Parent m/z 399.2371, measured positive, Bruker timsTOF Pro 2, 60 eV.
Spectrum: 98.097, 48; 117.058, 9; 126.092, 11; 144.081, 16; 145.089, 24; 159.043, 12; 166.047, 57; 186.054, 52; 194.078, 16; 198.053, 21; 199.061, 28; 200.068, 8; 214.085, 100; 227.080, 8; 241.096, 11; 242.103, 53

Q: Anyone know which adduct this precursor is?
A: [M+H]+
Q: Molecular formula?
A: C20H29F3N4O
Q: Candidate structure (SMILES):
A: CC1NCCCC1C(=O)NCc1cc(C(F)(F)F)ccc1N1CCN(C)CC1
Q: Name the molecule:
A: (2R,3R)-2-methyl-N-{[2-(4-methylpiperazin-1-yl)-5-(trifluoromethyl)phenyl]methyl}piperidine-3-carboxamide
